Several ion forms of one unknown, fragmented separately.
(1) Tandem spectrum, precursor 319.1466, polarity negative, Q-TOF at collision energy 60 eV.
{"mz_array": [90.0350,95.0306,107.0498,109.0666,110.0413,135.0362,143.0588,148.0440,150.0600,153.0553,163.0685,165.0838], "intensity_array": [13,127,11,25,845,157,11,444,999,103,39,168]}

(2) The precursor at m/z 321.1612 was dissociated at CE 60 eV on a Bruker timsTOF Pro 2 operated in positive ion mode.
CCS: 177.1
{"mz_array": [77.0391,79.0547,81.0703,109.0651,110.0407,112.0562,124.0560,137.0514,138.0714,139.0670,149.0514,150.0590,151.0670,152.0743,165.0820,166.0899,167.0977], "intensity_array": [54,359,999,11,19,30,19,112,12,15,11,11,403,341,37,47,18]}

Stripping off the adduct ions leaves 320.1539 from 319.1466 as [M-H]-; 320.1539 from 321.1612 as [M+H]+.
Molecular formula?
C17H21FN2O3
Main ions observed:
from the [M+H]+ precursor, 152.0743 C8H9FN2+; 151.0670 C8H8FN2+; 137.0514 C7H6FN2+; 81.0703 C6H9+; 79.0547 C6H7+
Name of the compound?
4-(6-fluoro-4-methyl-1,2,3,4-tetrahydroquinoxaline-1-carbonyl)cyclohexane-1-carboxylic acid
Structure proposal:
CN1CCN(C(=O)C2CCC(C(=O)O)CC2)c2ccc(F)cc21
